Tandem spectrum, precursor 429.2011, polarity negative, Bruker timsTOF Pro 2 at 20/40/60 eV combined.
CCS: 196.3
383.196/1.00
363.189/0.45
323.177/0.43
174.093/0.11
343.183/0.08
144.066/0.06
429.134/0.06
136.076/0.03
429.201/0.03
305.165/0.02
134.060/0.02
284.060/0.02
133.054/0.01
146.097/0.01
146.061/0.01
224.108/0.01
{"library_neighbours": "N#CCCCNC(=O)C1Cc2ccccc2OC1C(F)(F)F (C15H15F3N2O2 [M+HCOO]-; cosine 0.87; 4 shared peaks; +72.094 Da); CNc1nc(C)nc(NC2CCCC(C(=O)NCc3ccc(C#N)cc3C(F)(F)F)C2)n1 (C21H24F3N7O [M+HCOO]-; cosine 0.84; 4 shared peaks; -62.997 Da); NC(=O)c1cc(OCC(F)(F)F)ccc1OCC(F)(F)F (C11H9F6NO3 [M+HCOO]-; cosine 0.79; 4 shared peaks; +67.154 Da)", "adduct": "[M+HCOO]-", "candidate_formulas": "C20H27F3N2O2 (+1.1 ppm), C22H34ClFS (-6.5 ppm), C17H31F3N2O2S (-7.6 ppm); 65 CHNOPSFCl formulas within 10 ppm", "formula": "C20H27F3N2O2", "fragments": "383.196 C20H26F3N2O2-, 363.189 C20H25F2N2O2-, 174.093 C11H12NO-", "neutral_losses": "CH2O2 (formic acid from the adduct) to 383.196", "smiles": "O=C(NCC1CC(O)CN1Cc1ccccc1)C1CCCCC1C(F)(F)F"}
